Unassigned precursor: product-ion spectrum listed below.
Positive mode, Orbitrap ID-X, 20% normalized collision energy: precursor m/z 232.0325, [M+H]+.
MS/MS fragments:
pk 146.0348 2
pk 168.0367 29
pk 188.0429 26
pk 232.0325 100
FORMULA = C8H4F3N3O2
GROUPS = carboxylic acid, pyridine, trifluoromethyl
SMILES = O=C(O)c1nnc2c(C(F)(F)F)cccn12
